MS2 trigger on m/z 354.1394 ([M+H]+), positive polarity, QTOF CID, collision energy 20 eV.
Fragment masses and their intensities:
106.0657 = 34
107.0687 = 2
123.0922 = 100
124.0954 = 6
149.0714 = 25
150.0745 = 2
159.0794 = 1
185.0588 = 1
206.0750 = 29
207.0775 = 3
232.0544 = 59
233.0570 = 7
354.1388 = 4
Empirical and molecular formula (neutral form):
C18H19N5OS
Please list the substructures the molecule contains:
urea, thioether, benzene ring, pyridine, pyrazole
Proposed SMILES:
CSc1cnn(-c2ccccc2)c1NC(=O)NC(C)c1ccccn1
